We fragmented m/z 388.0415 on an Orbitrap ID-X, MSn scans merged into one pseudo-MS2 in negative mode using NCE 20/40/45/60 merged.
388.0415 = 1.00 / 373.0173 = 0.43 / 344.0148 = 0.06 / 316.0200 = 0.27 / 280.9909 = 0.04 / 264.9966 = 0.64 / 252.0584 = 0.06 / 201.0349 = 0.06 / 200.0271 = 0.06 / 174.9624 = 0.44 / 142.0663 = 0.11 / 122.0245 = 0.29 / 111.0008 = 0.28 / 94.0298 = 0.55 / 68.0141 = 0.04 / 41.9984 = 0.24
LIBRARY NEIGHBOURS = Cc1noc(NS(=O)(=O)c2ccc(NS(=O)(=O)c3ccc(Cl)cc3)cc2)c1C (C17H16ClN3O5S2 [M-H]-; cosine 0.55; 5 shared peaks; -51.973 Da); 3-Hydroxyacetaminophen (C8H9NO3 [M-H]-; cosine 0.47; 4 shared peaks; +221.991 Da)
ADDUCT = [M-H]-
FORMULA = C19H16ClNO4S
FRAGMENTS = 373.0173 C18H12ClNO4S-; 174.9624 C6H4ClO2S-; 111.0008 C6H4Cl-
NEUTRAL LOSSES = CH3 (a methyl radical) to 373.0173
SMILES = COc1ccc(Oc2ccc(NS(=O)(=O)c3ccc(Cl)cc3)cc2)cc1
